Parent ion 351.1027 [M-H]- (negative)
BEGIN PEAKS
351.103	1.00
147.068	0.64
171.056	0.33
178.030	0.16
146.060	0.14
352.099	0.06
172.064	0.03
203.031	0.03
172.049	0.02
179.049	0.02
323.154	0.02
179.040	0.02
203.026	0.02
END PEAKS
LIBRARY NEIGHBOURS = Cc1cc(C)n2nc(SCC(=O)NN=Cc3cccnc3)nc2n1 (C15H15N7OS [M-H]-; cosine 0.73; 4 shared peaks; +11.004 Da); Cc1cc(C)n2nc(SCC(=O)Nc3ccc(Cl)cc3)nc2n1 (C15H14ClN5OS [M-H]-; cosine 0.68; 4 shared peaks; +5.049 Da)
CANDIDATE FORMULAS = C24H16O3 (+0.1 ppm), C16H17F5O3 (+0.5 ppm), C17H16N6OS (-1.9 ppm); 102 CHNOPSFCl formulas within 10 ppm
FORMULA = C17H16N6OS
PRECURSOR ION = C17H15N6OS-
SMILES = Cc1cc(C)n2nc(SC(C)c3nc4ccccc4c(=O)[nH]3)nc2n1
INSTRUMENT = Bruker timsTOF Pro 2
COLLISION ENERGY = 20/40/60 eV combined
CCS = 261.1
